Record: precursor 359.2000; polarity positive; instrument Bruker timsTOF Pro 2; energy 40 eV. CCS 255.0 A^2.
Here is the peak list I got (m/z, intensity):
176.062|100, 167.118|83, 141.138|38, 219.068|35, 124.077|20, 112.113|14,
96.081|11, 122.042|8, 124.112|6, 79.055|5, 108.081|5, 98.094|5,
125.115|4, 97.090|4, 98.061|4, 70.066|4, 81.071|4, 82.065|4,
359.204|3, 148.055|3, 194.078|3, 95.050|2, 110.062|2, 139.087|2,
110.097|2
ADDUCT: [M+H]+
PRECURSOR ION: C18H24FN6O+
FRAGMENTS: 219.068 C10H8FN4O+; 176.062 C9H7FN3+; 167.118 C9H15N2O+; 141.138 C8H17N2+; 124.077 C7H10NO+
FORMULA: C18H23FN6O
SMILES: CN1CCC2(CCN(C(=O)NCc3nc(-c4ccc(F)cc4)n[nH]3)C2)C1
NAME: N-{[3-(4-fluorophenyl)-1H-1,2,4-triazol-5-yl]methyl}-7-methyl-2,7-diazaspiro[4.4]nonane-2-carboxamide
